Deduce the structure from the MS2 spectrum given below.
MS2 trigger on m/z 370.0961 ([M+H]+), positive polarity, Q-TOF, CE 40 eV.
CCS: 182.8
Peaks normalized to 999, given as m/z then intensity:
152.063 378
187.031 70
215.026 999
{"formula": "C19H16ClN3O3", "smiles": "O=C(c1cc(-c2ccccc2)ccc1Cl)N1CCOC(c2ncon2)C1"}
